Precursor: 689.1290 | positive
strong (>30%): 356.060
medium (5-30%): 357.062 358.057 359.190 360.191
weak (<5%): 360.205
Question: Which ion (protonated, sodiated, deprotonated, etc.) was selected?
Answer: [2M+Na]+
Question: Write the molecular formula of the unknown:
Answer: C14H12FN5O2S
Question: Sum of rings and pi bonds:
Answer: 11
Question: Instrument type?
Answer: Bruker timsTOF Pro 2
Question: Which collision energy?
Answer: 40 eV
Question: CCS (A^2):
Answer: 255.4
